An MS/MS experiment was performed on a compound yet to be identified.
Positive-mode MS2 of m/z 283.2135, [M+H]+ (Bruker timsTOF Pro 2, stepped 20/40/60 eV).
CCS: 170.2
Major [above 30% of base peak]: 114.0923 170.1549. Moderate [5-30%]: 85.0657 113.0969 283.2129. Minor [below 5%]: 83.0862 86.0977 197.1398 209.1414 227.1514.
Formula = C14H26N4O2
Smiles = CCN(Cc1nc(N(C)C)no1)C1CCOC(C)(C)C1
Name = 5-{[(2,2-dimethyloxan-4-yl)(ethyl)amino]methyl}-N,N-dimethyl-1,2,4-oxadiazol-3-amine
